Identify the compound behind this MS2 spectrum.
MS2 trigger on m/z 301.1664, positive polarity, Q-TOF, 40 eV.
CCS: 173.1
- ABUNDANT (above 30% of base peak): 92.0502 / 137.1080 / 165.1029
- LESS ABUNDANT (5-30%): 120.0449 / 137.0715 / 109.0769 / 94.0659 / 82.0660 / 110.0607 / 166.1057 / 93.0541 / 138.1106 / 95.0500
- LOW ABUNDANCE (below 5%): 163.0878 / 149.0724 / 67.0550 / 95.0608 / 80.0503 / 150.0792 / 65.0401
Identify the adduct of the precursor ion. [M+H]+
Which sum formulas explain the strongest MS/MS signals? 165.1029 C9H13N2O+; 137.1080 C8H13N2+; 137.0715 C7H9N2O+; 120.0449 C7H6NO+; 92.0502 C6H6N+
Give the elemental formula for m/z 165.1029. C9H13N2O+
Provide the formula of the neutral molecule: C16H20N4O2
Rings/DBs: 9
Detected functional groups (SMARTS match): amide, pyridine
Candidate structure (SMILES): CCc1n[nH]c(=O)c(CNC(=O)c2cccc(C)n2)c1CC
